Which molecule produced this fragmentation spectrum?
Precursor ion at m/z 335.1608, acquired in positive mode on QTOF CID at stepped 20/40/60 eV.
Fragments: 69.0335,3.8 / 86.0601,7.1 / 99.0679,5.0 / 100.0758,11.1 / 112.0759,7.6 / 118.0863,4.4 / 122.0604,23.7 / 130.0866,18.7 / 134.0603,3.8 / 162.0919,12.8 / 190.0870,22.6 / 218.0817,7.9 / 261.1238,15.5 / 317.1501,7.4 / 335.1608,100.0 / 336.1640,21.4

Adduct [M+H]+ -> M = 335.1608 - 1.0073 = 334.1535 Da
10 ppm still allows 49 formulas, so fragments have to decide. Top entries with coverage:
C10H22N8O3S -0.1 ppm, 88%
C17H22N2O5 +2.0 ppm, 88%
C15H24F2N2O2S +2.6 ppm, 75%
C11H23N6O4P +5.0 ppm, 75%
C10H19FN8O4 +6.6 ppm, 83%
Fragment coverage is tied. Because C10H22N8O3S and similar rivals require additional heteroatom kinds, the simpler C17H22N2O5 is chosen (+2.0 ppm; RDBE 8).
With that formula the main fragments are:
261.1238 C14H17N2O3+, loss of C3H6O2
218.0817 C12H12NO3+, loss of C5H11NO2
190.0870 C11H12NO2+, loss of C6H11NO3
162.0919 C10H12NO+, loss of C7H11NO4
130.0866 C6H12NO2+, loss of C11H11NO3
122.0604 C7H8NO+, loss of C10H15NO4
100.0758 C5H10NO+, loss of C12H13NO4; methylene-morpholinium
Proposed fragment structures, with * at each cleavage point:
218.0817 *C(=O)COc1cccc(N2CCCC2=O)c1
190.0870 *COc1cccc(N2CCCC2=O)c1
162.0919 *c1cccc(N2CCCC2=O)c1
100.0758 *CC1CN(*)CCO1
Structure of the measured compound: 1-(3-{2-[2-(hydroxymethyl)morpholin-4-yl]-2-oxoethoxy}phenyl)pyrrolidin-2-one, C17H22N2O5, C1(=O)CCCN1c1cccc(OCC(=O)N2CCOC(CO)C2)c1.
